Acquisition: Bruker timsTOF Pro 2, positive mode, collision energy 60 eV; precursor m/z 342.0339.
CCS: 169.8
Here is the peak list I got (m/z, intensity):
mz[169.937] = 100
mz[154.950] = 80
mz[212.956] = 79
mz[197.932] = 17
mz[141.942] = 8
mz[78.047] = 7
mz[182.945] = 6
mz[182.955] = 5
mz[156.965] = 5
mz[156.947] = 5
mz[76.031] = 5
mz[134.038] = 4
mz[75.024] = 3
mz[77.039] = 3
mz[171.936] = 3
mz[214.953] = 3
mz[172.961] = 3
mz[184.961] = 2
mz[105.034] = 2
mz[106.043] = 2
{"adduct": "[M+H]+", "formula": "C14H16BrNO4", "smiles": "C1(C(=O)O)CCN(C(=O)c2ccc(Br)cc2OC)CC1"}
